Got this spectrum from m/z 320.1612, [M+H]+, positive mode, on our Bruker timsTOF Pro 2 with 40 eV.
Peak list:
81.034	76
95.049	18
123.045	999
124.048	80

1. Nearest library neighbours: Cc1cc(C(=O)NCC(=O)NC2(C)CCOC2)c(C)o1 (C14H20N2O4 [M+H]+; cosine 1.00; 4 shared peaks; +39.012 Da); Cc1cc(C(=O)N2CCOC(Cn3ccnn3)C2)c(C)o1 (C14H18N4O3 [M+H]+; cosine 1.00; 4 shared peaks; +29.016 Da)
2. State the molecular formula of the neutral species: C16H21N3O4
3. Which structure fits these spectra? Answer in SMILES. o1c(C)cc(C(=O)N2CCOCC2c2nnc(C(C)C)o2)c1C
